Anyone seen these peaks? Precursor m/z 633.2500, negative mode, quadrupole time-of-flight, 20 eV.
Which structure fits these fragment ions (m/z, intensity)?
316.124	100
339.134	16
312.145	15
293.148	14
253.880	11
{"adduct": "[2M-H]-", "formula": "C15H16FN5O2", "rdbe": "10"}
